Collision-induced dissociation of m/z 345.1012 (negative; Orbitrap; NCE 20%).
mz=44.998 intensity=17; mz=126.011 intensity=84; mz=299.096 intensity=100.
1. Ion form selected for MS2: [M+HCOO]-
2. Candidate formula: C17H17ClN2O
3. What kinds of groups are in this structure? urea, benzene ring, aryl chloride
4. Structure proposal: O=C(Nc1ccc(Cl)cc1)NC1CCCc2ccccc21
